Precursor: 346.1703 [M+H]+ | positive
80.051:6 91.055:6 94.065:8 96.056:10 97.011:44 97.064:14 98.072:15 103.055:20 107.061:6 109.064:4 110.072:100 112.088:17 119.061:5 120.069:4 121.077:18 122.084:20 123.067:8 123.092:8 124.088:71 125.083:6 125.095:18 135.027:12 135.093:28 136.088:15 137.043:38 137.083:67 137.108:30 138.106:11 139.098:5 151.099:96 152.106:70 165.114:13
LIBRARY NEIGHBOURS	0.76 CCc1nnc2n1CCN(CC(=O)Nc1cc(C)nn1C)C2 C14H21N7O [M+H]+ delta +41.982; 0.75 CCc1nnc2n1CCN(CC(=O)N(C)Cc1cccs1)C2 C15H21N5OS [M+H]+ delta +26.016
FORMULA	C17H23N5OS
SMILES	CCc1nnc2n1CCN(CC(=O)N1CCCC1c1cccs1)C2
INSTRUMENT	Bruker timsTOF Pro 2
COLLISION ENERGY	60 eV
CCS	175.2
